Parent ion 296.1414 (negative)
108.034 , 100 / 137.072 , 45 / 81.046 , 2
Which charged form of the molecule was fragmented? [M-H]-
Possible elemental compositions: C17H19N3O2 (+3.2 ppm), C14H23N3O2S (-8.1 ppm), C10H16FN9O (+8.4 ppm); 22 CHNOPSFCl formulas within 10 ppm
From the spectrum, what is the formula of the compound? C17H19N3O2
Main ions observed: 137.072 C7H9N2O-, 108.034 C5H4N2O-
Proposed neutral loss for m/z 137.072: C10H9NO
Suggested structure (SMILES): CCn1cc(NC(=O)NC2Cc3ccccc3C2)ccc1=O
MS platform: Bruker timsTOF Pro 2
Which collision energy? 20/40/60 eV combined
CCS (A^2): 181.3
